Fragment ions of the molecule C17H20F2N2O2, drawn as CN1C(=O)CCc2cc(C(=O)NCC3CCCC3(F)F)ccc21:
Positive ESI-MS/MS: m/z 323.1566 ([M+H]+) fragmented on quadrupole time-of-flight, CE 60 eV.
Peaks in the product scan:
ProductMz  Int.
77.0389  10
79.0545  9
91.0545  19
105.0700  6
115.0546  15
117.0577  45
118.0650  22
131.0731  9
132.0811  49
142.0657  15
160.0762  40
188.0711  100
